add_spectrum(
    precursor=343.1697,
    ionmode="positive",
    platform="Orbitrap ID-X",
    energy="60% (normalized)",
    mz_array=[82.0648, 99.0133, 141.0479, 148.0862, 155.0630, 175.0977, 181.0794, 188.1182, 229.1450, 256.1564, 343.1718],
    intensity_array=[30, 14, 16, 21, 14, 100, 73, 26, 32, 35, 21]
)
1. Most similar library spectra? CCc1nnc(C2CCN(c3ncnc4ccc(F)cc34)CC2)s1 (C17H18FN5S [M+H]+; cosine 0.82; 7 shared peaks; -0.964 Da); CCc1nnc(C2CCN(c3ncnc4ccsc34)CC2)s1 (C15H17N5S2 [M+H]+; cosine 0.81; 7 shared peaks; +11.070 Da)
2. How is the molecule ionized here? [M+H]+
3. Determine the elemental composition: C17H22N6S
4. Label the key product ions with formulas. 229.1450 C13H17N4+, 181.0794 C9H13N2S+, 175.0977 C9H11N4+
5. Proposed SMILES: CCc1nnc(C2CCN(c3cc(C)nc4cc(C)nn34)CC2)s1
